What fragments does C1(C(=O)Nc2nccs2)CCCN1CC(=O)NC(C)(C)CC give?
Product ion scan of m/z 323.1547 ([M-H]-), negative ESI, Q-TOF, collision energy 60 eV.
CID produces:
strong (>30%): 97.9945 [C3H2N2S-] 99.0025 [C3H3N2S-] 136.0518 138.0672 [C6H8N3O-]
medium (5-30%): 65.0149 [C3HN2-] 71.9912 97.0415 [C4H5N2O-] 123.0026 [C5H3N2S-] 150.0682 [C7H8N3O-] 152.0837 [C7H10N3O-] 196.0545 [C8H10N3OS-]
weak (<5%): 95.0256 108.0460 [C6H6NO-] 110.0624 [C6H8NO-] 194.0369 265.1682
CCS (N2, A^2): 175.6
